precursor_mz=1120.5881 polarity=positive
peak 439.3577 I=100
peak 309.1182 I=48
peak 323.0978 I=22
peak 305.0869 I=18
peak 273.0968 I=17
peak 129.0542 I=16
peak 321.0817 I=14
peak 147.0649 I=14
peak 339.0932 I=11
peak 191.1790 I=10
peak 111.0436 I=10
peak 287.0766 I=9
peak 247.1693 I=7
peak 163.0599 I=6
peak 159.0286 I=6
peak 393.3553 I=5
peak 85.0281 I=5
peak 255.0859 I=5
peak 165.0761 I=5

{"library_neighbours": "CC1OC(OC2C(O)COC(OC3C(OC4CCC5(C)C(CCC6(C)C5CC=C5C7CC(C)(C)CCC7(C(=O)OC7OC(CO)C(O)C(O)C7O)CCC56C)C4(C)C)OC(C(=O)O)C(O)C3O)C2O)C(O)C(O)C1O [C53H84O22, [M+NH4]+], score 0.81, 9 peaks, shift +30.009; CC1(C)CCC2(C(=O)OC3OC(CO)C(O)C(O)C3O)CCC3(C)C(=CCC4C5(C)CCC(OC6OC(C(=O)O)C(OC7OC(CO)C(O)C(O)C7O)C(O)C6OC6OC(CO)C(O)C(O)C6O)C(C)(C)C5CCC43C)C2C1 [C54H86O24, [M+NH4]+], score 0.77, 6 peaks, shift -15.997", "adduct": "[M+NH4]+", "formula": "C54H86O23", "fragments": "147.0649 C6H11O4+; 129.0542 C6H9O3+; 111.0436 C6H7O2+", "smiles": "CC1OC(OC2C(C(=O)O)OC(OC3CCC4(C)C(CCC5(C)C4CC=C4C6CC(C)(C)CCC6(C(=O)OC6OC(CO)C(O)C(O)C6O)CCC45C)C3(C)C)C(OC3OC(CO)C(O)C(O)C3O)C2O)C(O)C(O)C1O", "reported_from": "Schefflera arboricola", "instrument": "Orbitrap ID-X", "collision_energy": "NCE 15%"}
